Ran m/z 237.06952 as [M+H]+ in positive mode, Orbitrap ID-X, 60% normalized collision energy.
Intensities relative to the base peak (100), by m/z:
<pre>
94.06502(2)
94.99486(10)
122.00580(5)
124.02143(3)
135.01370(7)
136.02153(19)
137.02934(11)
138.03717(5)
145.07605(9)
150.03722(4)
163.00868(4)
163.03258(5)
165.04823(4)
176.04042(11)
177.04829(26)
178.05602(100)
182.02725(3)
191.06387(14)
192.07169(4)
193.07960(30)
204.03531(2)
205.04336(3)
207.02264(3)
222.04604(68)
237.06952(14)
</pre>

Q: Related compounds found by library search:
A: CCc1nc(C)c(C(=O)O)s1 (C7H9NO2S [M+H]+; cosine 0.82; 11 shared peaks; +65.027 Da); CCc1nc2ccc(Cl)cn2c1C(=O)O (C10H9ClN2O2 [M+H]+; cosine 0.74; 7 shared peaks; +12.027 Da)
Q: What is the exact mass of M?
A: 236.0619
Q: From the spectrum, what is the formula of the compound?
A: C11H12N2O2S
Q: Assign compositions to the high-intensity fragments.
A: 222.04604 C10H10N2O2S+; 193.07960 C10H13N2S+; 178.05602 C9H10N2S+
Q: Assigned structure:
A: CCc1nc(C)c2c(C)c(C(=O)O)sc2n1
Q: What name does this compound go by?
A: 2-ethyl-4,5-dimethylthieno[2,3-d]pyrimidine-6-carboxylic acid
